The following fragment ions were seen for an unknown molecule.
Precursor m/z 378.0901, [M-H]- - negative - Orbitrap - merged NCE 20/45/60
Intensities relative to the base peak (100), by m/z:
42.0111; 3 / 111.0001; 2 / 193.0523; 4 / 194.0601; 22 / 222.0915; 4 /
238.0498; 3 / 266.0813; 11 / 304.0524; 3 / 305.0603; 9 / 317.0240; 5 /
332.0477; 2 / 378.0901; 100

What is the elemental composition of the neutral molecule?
C22H18ClNO3
Contained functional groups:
ester; ketone; benzene ring; aryl chloride
Structure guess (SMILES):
CCOC(=O)C1=C(C)NC2=C(C(=O)c3ccccc32)C1c1cccc(Cl)c1
